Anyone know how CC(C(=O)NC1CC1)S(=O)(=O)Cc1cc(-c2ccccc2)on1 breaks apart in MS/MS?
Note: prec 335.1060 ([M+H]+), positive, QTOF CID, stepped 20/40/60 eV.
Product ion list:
77.0398 9
103.0552 11
105.0345 22
123.0926 2
130.0661 18
131.0499 2
158.0608 8
159.0682 4
278.0488 100
335.1064 3
CCS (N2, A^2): 178.5
